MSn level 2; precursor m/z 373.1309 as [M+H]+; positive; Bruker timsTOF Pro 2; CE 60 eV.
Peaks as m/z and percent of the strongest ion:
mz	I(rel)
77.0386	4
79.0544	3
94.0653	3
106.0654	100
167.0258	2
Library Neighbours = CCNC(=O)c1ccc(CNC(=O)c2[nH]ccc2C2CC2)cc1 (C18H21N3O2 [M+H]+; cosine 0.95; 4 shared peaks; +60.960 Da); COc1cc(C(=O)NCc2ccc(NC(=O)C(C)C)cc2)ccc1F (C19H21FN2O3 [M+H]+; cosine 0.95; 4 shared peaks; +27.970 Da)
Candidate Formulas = C20H21ClN2O3 (-1.2 ppm), C11H14F6N8 (-2.5 ppm), C15H17N8O2P (+6.5 ppm), C13H23F2N2O6P (-6.9 ppm), C15H18F6N2O2 (-9.7 ppm); 111 CHNOPSFCl formulas within 10 ppm
Formula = C20H21ClN2O3
Precursor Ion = C20H22ClN2O3+
Smiles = CCNC(=O)c1ccc(CNC(=O)Cc2cc(Cl)cc3c2OCC3)cc1
Name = 4-{[2-(5-chloro-2,3-dihydro-1-benzofuran-7-yl)acetamido]methyl}-N-ethylbenzamide
